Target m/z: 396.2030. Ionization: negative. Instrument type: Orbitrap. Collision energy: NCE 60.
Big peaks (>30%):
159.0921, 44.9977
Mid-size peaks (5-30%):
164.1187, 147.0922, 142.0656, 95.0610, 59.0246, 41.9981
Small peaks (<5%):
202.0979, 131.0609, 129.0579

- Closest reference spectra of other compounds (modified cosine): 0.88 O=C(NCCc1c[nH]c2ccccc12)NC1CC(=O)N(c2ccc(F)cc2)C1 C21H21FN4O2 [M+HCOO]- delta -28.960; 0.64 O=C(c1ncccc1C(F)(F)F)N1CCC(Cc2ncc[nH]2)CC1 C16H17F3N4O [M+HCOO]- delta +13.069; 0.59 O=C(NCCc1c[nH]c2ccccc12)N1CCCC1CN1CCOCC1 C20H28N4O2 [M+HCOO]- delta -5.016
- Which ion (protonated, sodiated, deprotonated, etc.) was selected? [M+HCOO]-
- Molecular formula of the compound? C20H25N5O
- Fragment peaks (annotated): 164.1187 C9H14N3-; 159.0921 C10H11N2-; 147.0922 C9H11N2-; 142.0656 C10H8N-; 129.0579 C9H7N-; 95.0610 C5H7N2-; 59.0246 CH3N2O-; 41.9981 CNO-
- Anything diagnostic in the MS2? 41.9981 = cyanate
- Which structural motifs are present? urea; benzene ring; indole; pyrrolidine; pyrazole
- Give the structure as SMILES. Cc1n[nH]c(C)c1C1CCCN1C(=O)NCCc1c[nH]c2ccccc12
